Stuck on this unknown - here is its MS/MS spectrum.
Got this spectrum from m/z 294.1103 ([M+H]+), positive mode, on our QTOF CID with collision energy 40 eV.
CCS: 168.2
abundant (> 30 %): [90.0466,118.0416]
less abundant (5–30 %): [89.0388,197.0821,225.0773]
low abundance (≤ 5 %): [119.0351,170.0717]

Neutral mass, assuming [M+H]+: 294.1103 - 1.0073 = 293.1030 Da.
Formula: C14H11N7O, +1.8 ppm, RDBE 13 (one of 35 candidates at 10 ppm).
Fragment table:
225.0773 C12H9N4O+, loss of C2H3N3
197.0821 C11H9N4+, loss of C3H3N3O
119.0351 C5H3N4+, loss of C9H9N3O
90.0466 C7H6+, loss of C7H6N7O
89.0388 C7H5+, loss of C7H7N7O
Product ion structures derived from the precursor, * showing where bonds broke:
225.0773 *Cc1ccc(C(=O)n2ncc(C#N)c2N)cc1
90.0466 *Cc1ccc(*)cc1
89.0388 *Cc1ccc(*)cc1
The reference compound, N#Cc1cnn(C(=O)c2ccc(Cn3cncn3)cc2)c1N, has the formula C14H11N7O.
